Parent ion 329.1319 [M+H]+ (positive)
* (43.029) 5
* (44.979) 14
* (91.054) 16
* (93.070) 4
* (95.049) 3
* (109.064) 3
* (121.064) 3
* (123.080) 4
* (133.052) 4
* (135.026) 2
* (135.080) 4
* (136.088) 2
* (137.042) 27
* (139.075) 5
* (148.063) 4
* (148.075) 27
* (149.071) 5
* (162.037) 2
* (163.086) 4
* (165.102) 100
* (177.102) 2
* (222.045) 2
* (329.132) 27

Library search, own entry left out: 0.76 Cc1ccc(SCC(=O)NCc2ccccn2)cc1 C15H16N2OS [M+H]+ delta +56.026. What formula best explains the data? C18H20N2O2S. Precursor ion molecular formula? C18H21N2O2S+. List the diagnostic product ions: 91.054 = benzyl/tropylium. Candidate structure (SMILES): c1cc(C=NNC(=O)CSc2ccccc2C)cc(OC)c1C. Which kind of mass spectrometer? Orbitrap ID-X. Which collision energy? stepped or merged NCE 20/30/60.
